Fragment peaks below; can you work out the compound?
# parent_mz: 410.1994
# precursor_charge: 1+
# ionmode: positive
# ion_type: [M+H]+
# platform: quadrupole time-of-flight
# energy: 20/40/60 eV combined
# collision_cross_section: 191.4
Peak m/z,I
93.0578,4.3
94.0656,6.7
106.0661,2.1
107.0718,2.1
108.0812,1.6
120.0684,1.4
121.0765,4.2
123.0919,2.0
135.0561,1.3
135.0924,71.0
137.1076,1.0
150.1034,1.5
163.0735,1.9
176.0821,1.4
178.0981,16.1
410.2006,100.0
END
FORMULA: C22H24FN5O2
SMILES: c1(CNC(=O)C2CCOC2c2cnn(-c3ccccc3F)c2)ccc(N(C)C)nc1
